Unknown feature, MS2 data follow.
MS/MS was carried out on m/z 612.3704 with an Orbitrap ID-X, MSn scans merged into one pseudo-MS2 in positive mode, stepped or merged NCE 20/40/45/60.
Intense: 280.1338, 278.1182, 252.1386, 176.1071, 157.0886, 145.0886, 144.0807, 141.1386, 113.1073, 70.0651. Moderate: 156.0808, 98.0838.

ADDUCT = [M+H]+
NEUTRAL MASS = 611.3636
PRECURSOR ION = C37H47FN5O2+
FRAGMENTS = 252.1386 C17H18NO+, 176.1071 C11H14NO+, 70.0651 C4H8N+
FORMULA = C37H46FN5O2
RDBE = 17
GROUPS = amide; tertiary amine; benzene ring; indole; piperazine; aryl fluoride
SMILES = Cc1c(C)n(CCCN2CCN(C)CC2)c2ccc(Oc3cccc(C(=O)N4CCN(CCc5ccc(F)cc5)CC4)c3)cc12
